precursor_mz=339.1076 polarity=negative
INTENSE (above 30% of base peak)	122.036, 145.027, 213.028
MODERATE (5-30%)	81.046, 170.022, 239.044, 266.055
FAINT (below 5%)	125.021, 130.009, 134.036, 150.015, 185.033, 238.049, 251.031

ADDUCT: [M-H]-
NEUTRAL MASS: 340.1147
FORMULA: C15H15F3N4O2
PRECURSOR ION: C15H14F3N4O2-
FRAGMENTS: 170.022 C8H3F3N-, 145.027 C7H4F3-, 122.036 C5H4N3O-
GROUPS: amide, benzene ring, pyrazole, trifluoromethyl
SMILES: CNC(=O)Cn1nc(NC(=O)c2ccc(C(F)(F)F)cc2)cc1C
INSTRUMENT: Bruker timsTOF Pro 2
COLLISION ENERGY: 60 eV
CCS: 180.0
